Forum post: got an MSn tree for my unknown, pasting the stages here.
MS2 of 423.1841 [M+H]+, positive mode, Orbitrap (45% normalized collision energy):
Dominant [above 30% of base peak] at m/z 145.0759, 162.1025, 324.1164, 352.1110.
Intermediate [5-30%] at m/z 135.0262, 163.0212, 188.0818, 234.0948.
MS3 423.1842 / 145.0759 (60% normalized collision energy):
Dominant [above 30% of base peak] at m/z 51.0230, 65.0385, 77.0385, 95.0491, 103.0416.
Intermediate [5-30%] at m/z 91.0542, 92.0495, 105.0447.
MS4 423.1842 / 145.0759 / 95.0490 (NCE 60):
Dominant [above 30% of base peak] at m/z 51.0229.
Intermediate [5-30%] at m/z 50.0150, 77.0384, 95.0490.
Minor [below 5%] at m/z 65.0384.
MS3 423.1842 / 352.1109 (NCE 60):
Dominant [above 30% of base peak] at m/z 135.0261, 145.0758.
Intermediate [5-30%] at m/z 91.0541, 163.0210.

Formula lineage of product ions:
C23H27N4O2S+, minus C14H18N2O2S gives C9H9N2+
C23H27N4O2S+, minus C4H9N gives C19H18N3O2S+
{"formula": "C23H26N4O2S", "smiles": "C1Cc2sc(C(=O)N3CCCC3)cc2CC1C(=O)NCc1nc2ccccc2n1C"}
